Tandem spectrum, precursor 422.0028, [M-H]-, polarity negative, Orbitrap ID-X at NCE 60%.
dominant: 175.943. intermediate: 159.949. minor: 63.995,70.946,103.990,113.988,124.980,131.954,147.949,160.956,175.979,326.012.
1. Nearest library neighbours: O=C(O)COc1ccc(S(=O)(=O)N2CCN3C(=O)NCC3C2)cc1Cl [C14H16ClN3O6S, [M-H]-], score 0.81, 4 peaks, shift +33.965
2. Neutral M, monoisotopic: 423.0099
3. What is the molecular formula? C19H15Cl2NO4S
4. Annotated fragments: 160.956 C6H3Cl2O-
5. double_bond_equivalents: 12
6. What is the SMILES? COc1ccc(-c2ccccc2)cc1NS(=O)(=O)c1cc(Cl)cc(Cl)c1O
